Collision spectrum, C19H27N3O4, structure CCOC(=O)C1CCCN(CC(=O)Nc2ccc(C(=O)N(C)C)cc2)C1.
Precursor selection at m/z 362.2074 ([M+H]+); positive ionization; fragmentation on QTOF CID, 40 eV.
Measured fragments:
170.1182:999[C9H16NO2+] 142.0866:336[C7H12NO2+] 124.0760:156[C7H10NO+] 99.0443:151[C5H7O2+] 127.0756:105[C7H11O2+] 96.0806:22[C6H10N+]
CCS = 200.5
